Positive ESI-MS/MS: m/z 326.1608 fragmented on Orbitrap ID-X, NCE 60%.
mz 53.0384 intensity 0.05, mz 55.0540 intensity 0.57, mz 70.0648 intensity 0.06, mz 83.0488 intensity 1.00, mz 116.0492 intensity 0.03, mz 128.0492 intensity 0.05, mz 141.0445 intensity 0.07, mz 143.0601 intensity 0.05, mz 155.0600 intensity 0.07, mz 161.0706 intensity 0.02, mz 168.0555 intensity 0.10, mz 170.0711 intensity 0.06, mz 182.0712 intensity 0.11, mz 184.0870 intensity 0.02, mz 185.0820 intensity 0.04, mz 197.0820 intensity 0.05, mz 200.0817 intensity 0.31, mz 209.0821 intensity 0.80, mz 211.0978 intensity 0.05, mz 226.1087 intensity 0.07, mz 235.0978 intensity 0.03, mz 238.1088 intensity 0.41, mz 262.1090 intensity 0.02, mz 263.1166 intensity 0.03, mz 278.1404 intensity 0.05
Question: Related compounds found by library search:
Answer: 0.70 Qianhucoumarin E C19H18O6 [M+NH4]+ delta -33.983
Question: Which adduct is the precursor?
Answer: [M+H]+
Question: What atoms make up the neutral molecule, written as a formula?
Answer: C17H19N5O2
Question: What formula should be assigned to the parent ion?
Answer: C17H20N5O2+
Question: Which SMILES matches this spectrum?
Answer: O1CCC(O)(CNc2nc(C)nc3c2cnn3-c2ccccc2)C1
